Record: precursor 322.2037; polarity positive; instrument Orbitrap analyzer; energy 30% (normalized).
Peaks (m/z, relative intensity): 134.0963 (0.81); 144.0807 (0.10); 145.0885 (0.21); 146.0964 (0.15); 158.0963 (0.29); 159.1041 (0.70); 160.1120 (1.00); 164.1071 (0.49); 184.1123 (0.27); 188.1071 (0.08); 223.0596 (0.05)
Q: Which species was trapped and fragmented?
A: [M]+
Q: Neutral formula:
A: C21H26N2O
Q: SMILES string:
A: Cc1ccc(NCC(O)Cn2c(C)c(C)c3ccccc32)cc1C
